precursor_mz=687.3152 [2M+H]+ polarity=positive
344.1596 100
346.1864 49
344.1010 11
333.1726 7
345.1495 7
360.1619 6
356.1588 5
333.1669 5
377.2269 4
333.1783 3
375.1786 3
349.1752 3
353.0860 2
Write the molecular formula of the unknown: C18H21N3O4
Give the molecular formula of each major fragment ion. 344.1596 C18H22N3O4+
DBE: 10
Instrument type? Bruker timsTOF Pro 2
Collision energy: 20 eV
Collision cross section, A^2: 247.5
